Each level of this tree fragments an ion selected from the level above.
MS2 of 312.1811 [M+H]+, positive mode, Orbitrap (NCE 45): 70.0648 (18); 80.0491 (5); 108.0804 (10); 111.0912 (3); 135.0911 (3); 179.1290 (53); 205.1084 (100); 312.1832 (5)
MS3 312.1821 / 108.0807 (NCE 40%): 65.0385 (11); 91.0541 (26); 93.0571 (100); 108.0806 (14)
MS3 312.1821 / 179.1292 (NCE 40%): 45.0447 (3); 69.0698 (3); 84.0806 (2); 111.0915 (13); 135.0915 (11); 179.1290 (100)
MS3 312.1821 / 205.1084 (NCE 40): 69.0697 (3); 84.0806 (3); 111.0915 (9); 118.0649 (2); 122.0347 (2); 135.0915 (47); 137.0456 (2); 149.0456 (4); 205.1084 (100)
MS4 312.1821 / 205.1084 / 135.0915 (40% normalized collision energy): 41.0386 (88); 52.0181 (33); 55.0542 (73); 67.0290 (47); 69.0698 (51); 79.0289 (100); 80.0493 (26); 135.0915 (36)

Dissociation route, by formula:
C17H22N5O+, minus C10H12N4O gives C7H10N+
C17H22N5O+, minus C8H7NO gives C9H15N4+
C17H22N5O+, minus C7H9N gives C10H13N4O+
Q: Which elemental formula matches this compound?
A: C17H21N5O
Q: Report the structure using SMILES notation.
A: c1c(C)cccc1NC(=O)Nc1cc(N2CCCCC2)ncn1
